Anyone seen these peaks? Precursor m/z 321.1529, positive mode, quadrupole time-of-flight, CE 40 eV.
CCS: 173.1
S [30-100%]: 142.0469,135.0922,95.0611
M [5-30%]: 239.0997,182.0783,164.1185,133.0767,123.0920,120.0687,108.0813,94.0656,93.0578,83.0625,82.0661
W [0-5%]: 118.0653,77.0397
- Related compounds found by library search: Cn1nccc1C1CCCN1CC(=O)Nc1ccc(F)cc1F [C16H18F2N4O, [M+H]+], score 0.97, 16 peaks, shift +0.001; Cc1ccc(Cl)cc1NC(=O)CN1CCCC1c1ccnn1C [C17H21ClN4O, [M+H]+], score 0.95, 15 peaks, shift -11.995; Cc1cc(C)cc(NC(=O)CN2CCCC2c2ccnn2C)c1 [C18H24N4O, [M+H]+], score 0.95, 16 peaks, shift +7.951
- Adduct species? [M+H]+
- Possible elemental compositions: C18H22ClFN2 (+0.2 ppm), C16H18F2N4O (+2.4 ppm), C10H20F4N4O3 (-4.8 ppm), C12H25N4O2PS (+6.4 ppm), C13H22F2N4OS (-8.2 ppm); 35 CHNOPSFCl formulas within 10 ppm
- Proposed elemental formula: C16H18F2N4O
- Product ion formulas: 239.0997 C12H13F2N2O+, 142.0469 C7H6F2N+, 135.0922 C8H11N2+, 123.0920 C7H11N2+, 120.0687 C7H8N2+, 108.0813 C7H10N+, 94.0656 C6H8N+, 82.0661 C5H8N+
- Contained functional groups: amide, tertiary amine, benzene ring, pyrrolidine, pyrazole, aryl fluoride
- Propose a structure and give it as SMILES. Cn1nccc1C1CCCN1CC(=O)Nc1ccc(F)c(F)c1
